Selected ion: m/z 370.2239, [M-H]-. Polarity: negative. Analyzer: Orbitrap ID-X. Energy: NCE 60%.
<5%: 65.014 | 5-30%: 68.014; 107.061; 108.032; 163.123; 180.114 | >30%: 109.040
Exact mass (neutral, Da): 371.2321. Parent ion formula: C20H28N5O2-. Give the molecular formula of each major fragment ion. 180.114 C9H14N3O-, 163.123 C10H15N2-, 109.040 C5H5N2O-, 107.061 C6H7N2-. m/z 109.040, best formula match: C5H5N2O-. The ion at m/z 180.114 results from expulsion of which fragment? C11H14N2O. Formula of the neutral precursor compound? C20H29N5O2. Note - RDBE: 9. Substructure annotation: amide; tertiary amine; pyridine; pyrazole. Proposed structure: c1c(NC(=O)c2cnn(C(C)CC)c2C2CC2)ccnc1OCCN(C)C.
